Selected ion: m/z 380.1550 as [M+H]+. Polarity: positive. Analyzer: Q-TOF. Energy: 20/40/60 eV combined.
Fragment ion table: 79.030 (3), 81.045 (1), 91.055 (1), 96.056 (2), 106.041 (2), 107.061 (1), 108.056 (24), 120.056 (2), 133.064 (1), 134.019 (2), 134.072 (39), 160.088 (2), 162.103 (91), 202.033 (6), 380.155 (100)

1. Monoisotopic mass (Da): 379.1467
2. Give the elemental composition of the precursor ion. C20H22N5OS+
3. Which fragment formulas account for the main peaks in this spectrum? 202.033 C11H8NOS+; 162.103 C9H12N3+; 134.072 C7H8N3+; 108.056 C5H6N3+; 79.030 C4H3N2+
4. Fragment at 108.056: C5H6N3+
5. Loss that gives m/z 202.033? C9H14N4
6. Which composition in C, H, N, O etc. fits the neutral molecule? C20H21N5OS
7. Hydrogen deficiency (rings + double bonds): 13
8. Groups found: amide; aniline nitrogen; benzene ring; piperidine; thiazole; pyrimidine
9. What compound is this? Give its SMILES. O=C(NC1CCCN(c2ncccn2)C1)c1csc(Cc2ccccc2)n1
